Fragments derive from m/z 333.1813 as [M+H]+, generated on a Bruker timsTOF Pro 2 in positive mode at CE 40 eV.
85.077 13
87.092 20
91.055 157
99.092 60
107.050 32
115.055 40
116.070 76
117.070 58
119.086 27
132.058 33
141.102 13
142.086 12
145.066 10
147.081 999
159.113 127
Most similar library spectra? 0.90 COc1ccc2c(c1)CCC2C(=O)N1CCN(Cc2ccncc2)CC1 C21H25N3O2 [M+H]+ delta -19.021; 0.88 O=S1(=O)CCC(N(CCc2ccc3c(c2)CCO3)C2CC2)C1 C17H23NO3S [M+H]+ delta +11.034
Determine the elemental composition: C18H24N2O4
What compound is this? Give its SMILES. COCC(=O)N1CCN(C(=O)C2CCc3ccc(OC)cc32)CC1
